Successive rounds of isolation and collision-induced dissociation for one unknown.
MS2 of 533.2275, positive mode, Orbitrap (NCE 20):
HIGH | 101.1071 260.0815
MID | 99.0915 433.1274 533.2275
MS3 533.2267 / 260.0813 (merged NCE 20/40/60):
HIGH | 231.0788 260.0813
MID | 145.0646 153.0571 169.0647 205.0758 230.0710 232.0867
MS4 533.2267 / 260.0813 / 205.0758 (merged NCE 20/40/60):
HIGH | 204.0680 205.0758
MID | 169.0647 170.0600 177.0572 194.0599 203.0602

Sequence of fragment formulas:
C29H28F3N6O+, minus C13H18F3N3 gives C16H10N3O+, minus C2HNO gives C14H9N2+
Which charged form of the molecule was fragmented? [M+H]+. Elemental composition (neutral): C29H27F3N6O. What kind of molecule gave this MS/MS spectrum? Benzenoids > Benzene and substituted derivatives > Anilides. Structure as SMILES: Cc1ccc(C(=O)Nc2ccc(CN3CCN(C)CC3)c(C(F)(F)F)c2)cc1C#Cc1cnc2cccnn12. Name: Ponatinib.
